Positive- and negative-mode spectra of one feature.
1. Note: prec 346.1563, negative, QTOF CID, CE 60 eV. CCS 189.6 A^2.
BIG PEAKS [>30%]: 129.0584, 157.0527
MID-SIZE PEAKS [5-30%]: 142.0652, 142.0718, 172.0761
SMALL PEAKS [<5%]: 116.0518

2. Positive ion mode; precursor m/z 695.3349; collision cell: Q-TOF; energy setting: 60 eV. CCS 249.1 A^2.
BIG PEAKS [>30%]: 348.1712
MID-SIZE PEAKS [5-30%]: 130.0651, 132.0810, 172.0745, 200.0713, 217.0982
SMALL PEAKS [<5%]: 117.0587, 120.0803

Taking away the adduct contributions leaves 347.1636 from 346.1563 as [M-H]-, 347.1638 from 695.3349 as [2M+H]+.
From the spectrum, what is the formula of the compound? C21H21N3O2. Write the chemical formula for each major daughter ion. from the [M-H]- precursor, 172.0761 C11H10NO-; 157.0527 C10H7NO-; 142.0652 C10H8N-; 129.0584 C9H7N-. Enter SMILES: Cc1c(C(=O)NCC2CC2c2cccnc2)c2ccccc2n(C)c1=O.
